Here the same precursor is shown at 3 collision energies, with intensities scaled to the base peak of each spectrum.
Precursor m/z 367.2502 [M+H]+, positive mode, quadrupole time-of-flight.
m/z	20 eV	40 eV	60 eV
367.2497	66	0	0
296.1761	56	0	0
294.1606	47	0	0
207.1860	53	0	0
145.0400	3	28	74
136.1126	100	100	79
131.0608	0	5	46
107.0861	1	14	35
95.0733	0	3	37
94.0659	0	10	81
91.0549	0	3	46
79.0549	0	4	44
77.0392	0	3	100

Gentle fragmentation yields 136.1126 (C9H14N+) as the main ion, while stronger fragmentation makes 77.0392 (C6H5+) the main ion.
FRAGMENTS: 296.1761 C18H22N3O+; 294.1606 C18H20N3O+; 207.1860 C13H23N2+; 145.0400 C8H5N2O+; 136.1126 C9H14N+; 131.0608 C8H7N2+; 107.0861 C8H11+; 95.0733 C6H9N+
FORMULA: C22H30N4O
SMILES: CN(CC1CC12CCN(CCc1nc(-c3ccccc3)no1)CC2)C1CC1
NAME: N-methyl-N-({6-[2-(3-phenyl-1,2,4-oxadiazol-5-yl)ethyl]-6-azaspiro[2.5]octan-1-yl}methyl)cyclopropanamine
